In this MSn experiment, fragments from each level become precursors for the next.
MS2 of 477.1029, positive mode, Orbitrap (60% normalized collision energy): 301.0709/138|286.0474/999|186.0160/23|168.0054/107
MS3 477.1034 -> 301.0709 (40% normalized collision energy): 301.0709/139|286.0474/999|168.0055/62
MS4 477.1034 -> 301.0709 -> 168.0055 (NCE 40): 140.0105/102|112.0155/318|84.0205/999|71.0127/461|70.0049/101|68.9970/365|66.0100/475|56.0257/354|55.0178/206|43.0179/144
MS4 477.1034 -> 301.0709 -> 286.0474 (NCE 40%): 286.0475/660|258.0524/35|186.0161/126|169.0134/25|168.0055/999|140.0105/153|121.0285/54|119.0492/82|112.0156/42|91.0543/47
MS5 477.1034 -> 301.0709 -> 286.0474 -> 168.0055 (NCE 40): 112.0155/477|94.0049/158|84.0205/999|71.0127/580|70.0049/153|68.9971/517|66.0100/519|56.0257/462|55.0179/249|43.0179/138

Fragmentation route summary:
C22H21O12+ -(C6H8O6)-> C16H13O6+ -(CH3)-> C15H10O6+
- Precursor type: [M+H]+
- What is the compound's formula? C22H20O12
- Into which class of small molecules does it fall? Flavonoids / Flavonoid glycosides
- Best-matching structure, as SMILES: COc1c(OC2OC(C(=O)O)C(O)C(O)C2O)cc2oc(-c3ccccc3O)cc(=O)c2c1O
